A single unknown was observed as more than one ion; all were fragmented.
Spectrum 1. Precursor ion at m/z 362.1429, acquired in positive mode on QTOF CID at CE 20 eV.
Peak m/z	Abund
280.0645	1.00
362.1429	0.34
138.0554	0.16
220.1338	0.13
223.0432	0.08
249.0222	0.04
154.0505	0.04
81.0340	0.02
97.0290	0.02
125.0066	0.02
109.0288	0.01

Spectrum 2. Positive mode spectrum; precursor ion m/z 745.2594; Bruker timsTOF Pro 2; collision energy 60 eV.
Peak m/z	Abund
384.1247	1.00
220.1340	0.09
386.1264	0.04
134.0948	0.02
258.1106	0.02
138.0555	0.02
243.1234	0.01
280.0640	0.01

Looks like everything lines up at 361.1356 from 362.1429 as [M+H]+, 361.1351 from 745.2594 as [2M+Na]+ neutral.
Question: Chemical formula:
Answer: C19H23NO4S
Question: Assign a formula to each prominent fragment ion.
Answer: from the [2M+Na]+ precursor, 384.1247 C19H23NNaO4S+, 220.1340 C13H18NO2+
Question: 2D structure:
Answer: C1(N(C)C(=O)c2occc2CS(=O)(=O)c2ccccc2)CCCCC1
Question: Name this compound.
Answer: 3-[(benzenesulfonyl)methyl]-N-cyclohexyl-N-methylfuran-2-carboxamide
